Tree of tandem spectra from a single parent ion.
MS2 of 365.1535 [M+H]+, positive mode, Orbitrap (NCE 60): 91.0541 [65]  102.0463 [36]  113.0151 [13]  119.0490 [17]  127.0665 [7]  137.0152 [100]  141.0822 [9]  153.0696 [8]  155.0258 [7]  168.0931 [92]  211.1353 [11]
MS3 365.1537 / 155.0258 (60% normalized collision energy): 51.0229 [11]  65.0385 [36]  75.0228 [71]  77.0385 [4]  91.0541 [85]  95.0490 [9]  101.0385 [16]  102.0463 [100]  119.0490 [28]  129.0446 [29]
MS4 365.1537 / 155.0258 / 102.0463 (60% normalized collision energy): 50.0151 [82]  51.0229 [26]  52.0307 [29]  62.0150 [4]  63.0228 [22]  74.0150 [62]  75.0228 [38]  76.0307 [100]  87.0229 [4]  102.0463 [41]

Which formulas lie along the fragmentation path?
C18H23ClFN4O+, minus C10H15FN4 gives C8H8ClO+, minus ClH2O gives C8H6+
Top-ranked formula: C18H22ClFN4O. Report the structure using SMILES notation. CCc1ncnc(N2CCN(C(CO)c3ccc(Cl)cc3)CC2)c1F.
